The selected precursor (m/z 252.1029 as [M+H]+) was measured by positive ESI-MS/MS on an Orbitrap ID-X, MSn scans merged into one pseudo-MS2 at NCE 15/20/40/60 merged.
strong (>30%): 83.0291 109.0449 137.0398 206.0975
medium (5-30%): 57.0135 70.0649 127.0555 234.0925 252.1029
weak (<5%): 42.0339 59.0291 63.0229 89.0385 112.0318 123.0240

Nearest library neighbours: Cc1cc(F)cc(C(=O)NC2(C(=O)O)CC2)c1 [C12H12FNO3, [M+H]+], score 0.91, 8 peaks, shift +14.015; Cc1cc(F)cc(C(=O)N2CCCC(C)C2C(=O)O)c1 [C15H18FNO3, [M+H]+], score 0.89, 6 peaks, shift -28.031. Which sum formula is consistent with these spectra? C13H14FNO3. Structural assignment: Cc1cc(F)cc(C(=O)NC2(C(=O)O)CCC2)c1.
